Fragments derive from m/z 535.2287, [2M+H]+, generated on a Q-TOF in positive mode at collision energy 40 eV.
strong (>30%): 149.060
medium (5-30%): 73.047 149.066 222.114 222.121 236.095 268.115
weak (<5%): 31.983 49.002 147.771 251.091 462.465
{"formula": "C13H17NO5", "fragments": "222.114 C12H16NO3+; 149.060 C9H9O2+", "rdbe": "6", "smiles": "COCc1ccc(C(=O)NCC(C)(O)C(=O)O)cc1"}
